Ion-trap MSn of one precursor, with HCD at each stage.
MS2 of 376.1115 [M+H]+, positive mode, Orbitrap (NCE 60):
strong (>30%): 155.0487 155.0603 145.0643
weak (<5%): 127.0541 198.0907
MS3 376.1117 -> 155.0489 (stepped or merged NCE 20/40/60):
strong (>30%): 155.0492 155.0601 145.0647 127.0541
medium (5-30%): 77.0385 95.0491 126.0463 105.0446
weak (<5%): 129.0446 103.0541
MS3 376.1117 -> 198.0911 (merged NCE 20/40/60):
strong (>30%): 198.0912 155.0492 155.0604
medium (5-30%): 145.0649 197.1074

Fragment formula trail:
C21H18N3O2S+ -(C10H11N3OS)-> C11H7O+
C21H18N3O2S+ -(C8H6N2OS)-> C13H12NO+
FORMULA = C21H17N3O2S
SMILES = O=C(NCCNC(=O)c1cccc2ccccc12)c1nc2ccccc2s1
